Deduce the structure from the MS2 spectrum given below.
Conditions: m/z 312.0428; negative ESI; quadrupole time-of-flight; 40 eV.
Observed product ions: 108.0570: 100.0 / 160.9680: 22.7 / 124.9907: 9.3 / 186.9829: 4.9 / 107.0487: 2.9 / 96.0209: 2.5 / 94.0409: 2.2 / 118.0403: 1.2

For [M-H]- the neutral molecule weighs 312.0428 + 1.0073 = 313.0501.
How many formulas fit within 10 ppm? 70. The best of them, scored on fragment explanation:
C7H10ClF2N7O3 -0.3 ppm, 100%
C8H16N3O6PS +1.1 ppm, 100%
C12H13Cl2N5O +1.2 ppm, 100%
C11H13ClN5O2P +1.7 ppm, 100%
C10H11F4N3O2S -2.3 ppm, 100%
Candidate C12H13Cl2N5O preferred (+1.2 ppm, RDBE 8); candidates such as C7H10ClF2N7O3 achieve the same coverage only with more heteroatom kinds.
Subformula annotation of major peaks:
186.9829 C7H5Cl2N2-, loss of C5H7N3O
160.9680 C5H3Cl2N2-, loss of C7H9N3O
124.9907 C5H2ClN2-, loss of C7H10ClN3O
108.0570 C5H6N3-, loss of C7H6Cl2N2O
For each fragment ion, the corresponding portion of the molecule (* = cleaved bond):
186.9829 *C(*)CNc1ncc(Cl)cc1Cl
160.9680 *Nc1ncc(Cl)cc1Cl
108.0570 *CCC(*)c1ncn[nH]1
Everything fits 3,5-dichloro-N-{[(2R,5S)-5-(1H-1,2,4-triazol-5-yl)oxolan-2-yl]methyl}pyridin-2-amine, C12H13Cl2N5O, SMILES Clc1cnc(NCC2CCC(c3ncn[nH]3)O2)c(Cl)c1.
